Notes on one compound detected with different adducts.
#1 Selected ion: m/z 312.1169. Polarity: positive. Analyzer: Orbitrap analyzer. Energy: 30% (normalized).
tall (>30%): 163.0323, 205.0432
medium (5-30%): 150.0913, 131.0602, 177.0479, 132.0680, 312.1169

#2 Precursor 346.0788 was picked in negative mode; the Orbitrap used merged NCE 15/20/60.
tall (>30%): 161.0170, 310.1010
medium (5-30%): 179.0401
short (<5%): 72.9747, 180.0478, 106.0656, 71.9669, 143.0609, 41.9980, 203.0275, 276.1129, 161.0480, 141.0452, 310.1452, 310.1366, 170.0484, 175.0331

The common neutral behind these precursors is 311.1096 from 312.1169 as [M+H]+, 311.1094 from 346.0788 as [M+Cl]-.
Question: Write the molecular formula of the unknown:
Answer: C17H17N3OS
Question: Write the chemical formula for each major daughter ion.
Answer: from the [M+Cl]- precursor, 310.1010 C17H16N3OS-, 106.0656 C7H8N-, 72.9747 C2HOS-
Question: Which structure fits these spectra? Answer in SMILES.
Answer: Cc1ccc(NC(=O)CSCc2nc3ccccc3[nH]2)cc1
Question: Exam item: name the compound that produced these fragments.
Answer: 2-[(1H-benzimidazol-2-ylmethyl)sulfanyl]-N-(4-methylphenyl)acetamide
